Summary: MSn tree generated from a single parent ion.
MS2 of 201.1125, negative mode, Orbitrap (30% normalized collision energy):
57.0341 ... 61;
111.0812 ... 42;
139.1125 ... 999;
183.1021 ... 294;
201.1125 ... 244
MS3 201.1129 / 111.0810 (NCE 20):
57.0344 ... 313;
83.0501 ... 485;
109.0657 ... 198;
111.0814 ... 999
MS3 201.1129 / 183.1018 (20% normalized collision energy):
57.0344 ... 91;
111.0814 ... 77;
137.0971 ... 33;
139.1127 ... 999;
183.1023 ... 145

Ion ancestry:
C10H17O4-, minus C3H6O3 gives C7H11O-
C10H17O4-, minus H2O gives C10H15O3-
{"adduct": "[M-H]-", "formula": "C10H18O4", "class": "Fatty acids and conjugates", "smiles": "O=C(O)CCCCCCCCC(=O)O", "name": "sebacic acid"}
